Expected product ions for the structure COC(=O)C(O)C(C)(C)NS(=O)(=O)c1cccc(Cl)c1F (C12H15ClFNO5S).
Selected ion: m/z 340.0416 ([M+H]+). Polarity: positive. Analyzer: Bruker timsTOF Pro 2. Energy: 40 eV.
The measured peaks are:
71.048  87 C4H7O+
92.048  52
99.045  109 C5H7O2+
105.037  56
113.061  97 C6H9O2+
128.990  342 C6H3ClF+
128.995  72
156.997  181
163.017  108
175.037  62
191.011  1000
192.952  217 C6H3ClFO2S+
196.094  67
222.072  61
